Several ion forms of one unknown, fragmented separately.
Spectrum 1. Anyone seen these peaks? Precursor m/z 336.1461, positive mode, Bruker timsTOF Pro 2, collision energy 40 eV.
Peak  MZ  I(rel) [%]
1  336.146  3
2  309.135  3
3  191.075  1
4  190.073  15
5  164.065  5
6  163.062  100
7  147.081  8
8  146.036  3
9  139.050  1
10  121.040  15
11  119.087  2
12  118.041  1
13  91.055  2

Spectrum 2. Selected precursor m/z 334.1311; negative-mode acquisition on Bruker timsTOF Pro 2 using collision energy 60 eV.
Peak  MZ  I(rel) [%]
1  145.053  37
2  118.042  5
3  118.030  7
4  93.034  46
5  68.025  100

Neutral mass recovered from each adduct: 335.1388 from 336.1461 as [M+H]+, 335.1384 from 334.1311 as [M-H]-.
Q: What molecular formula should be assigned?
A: C18H17N5O2
Q: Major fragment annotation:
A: from the [M+H]+ precursor, 190.073 C8H8N5O+; 147.081 C10H11O+; 121.040 C6H5N2O+
Q: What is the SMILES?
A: O=C(NC1CCCOc2ccccc21)c1ccnc(-n2cncn2)c1
